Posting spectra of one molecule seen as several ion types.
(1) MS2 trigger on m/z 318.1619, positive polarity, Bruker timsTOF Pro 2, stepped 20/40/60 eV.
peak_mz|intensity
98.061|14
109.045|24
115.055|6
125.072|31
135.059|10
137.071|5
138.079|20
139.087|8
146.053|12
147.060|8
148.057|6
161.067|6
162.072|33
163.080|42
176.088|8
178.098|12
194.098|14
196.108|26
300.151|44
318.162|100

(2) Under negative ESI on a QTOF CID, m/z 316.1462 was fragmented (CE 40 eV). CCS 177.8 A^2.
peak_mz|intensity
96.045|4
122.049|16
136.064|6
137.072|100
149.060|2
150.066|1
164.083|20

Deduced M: 317.1546 from 318.1619 as [M+H]+; 317.1535 from 316.1462 as [M-H]-.
{"formula": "C17H20FN3O2", "fragments": "from the [M+H]+ precursor, 300.151 C17H19FN3O+, 196.108 C9H14N3O2+, 163.080 C10H10FN+, 162.072 C10H9FN+, 109.045 C7H6F+", "smiles": "CCc1cc(O)nc(CN2CC(O)CC2c2ccc(F)cc2)n1", "name": "6-ethyl-2-{[2-(4-fluorophenyl)-4-hydroxypyrrolidin-1-yl]methyl}pyrimidin-4-ol"}
